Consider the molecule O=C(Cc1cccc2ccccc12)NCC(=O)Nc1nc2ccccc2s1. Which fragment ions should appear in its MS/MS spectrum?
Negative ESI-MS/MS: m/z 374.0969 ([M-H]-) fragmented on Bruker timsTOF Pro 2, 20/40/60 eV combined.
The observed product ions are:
- abundant, > 30 %: 149.018 [C7H5N2S-], 206.040 [C9H8N3OS-]
- less abundant, 5–30 %: 124.023, 134.007 [C7H4NS-], 148.010 [C7H4N2S-], 374.098 [C21H16N3O2S-]
- low abundance, ≤ 5 %: 163.034 [C8H7N2S-], 224.071 [C14H10NO2-]
CCS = 192.4
